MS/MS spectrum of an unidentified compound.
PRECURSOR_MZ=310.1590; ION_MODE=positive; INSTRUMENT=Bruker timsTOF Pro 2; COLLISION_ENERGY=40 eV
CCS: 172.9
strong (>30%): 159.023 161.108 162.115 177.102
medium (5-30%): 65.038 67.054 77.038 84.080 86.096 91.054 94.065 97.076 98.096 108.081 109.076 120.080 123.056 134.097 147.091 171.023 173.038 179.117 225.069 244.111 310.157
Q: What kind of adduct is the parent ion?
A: [M+H]+
Q: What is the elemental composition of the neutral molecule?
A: C15H23N3O2S
Q: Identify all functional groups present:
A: sulfonamide, piperidine, pyrazole, alkyne
Q: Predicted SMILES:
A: CC#CCCn1nc(C)c(S(=O)(=O)N2CCCCC2)c1C
Q: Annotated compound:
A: 1-{[3,5-dimethyl-1-(pent-3-yn-1-yl)-1H-pyrazol-4-yl]sulfonyl}piperidine
